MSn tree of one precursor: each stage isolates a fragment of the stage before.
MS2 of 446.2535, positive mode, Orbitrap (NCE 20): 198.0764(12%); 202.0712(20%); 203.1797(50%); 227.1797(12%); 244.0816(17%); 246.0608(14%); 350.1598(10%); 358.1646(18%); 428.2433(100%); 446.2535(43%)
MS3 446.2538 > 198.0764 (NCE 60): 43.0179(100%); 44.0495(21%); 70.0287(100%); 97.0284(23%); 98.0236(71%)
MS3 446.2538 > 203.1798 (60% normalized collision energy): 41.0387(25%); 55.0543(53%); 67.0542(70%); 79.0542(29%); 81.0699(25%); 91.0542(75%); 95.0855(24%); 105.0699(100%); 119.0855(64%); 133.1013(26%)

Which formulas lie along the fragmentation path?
C25H36NO6+ -(C16H24O2)-> C9H12NO4+
C25H36NO6+ -(C10H13NO6)-> C15H23+
Adduct	[M+H]+
Formula	C25H35NO6
Class	Lipids and lipid-like molecules > Prenol lipids > Sesquiterpenoids
Smiles	C1(C(O)=C2C(=O)NC(CC(C)(O)C(=O)O)C2=O)C(C(C)=CC)C=CC2CC(C)CC(C)C21
